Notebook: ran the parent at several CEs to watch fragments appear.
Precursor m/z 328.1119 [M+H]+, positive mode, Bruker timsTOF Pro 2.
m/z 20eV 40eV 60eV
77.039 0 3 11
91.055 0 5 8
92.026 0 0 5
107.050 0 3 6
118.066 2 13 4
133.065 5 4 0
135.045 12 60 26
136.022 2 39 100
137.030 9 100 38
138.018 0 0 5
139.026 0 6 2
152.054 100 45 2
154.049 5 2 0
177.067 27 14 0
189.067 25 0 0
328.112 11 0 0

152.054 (C8H10NS+) dominates at low energy and 136.022 (C7H6NS+) at high energy.
Formula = C17H17N3O2S
Smiles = COc1ccc(-c2nnc(CNc3ccccc3SC)o2)cc1
